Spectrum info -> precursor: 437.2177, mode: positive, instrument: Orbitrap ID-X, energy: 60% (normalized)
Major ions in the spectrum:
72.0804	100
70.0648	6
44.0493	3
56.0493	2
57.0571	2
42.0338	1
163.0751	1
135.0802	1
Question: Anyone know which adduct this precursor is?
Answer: [M+H]+
Question: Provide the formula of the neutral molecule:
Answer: C24H28N4O4
Question: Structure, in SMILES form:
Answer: COc1ccc2c(c1)CC(C(=O)Nc1ccc(-c3cn[nH]c3)cc1OCCN(C)C)CO2
Question: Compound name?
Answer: chroman 1
